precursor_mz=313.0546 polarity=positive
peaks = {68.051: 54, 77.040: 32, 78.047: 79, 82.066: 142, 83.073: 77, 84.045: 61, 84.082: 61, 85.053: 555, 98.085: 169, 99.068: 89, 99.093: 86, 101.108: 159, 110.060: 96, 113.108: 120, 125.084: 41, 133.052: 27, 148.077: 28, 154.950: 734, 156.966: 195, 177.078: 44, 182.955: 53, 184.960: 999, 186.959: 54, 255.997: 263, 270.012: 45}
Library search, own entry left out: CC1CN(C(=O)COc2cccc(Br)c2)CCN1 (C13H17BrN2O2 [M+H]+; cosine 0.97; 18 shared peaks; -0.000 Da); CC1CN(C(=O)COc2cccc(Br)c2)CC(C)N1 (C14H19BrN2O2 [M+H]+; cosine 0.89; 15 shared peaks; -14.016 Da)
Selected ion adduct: [M+H]+
Molecular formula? C13H17BrN2O2
Major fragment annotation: 255.997 C10H11BrNO2+, 184.960 C7H6BrO+, 156.966 C6H6Br+, 154.950 C6H4Br+, 101.108 C5H13N2+, 98.085 C5H10N2+, 85.053 C4H7NO+, 82.066 C5H8N+
Identify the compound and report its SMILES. CC1CNCCN1C(=O)COc1cccc(Br)c1
Compound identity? 2-(3-bromophenoxy)-1-(2-methylpiperazin-1-yl)ethan-1-one
Which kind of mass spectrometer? Bruker timsTOF Pro 2
Collision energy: 40 eV
Collision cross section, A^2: 160.2
